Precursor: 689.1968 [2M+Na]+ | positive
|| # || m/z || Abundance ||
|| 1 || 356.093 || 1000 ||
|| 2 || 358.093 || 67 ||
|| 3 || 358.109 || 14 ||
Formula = C17H19NO4S
Precursor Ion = C34H38N2NaO8S2+
Instrument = Bruker timsTOF Pro 2
Collision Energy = 20 eV
Ccs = 246.2
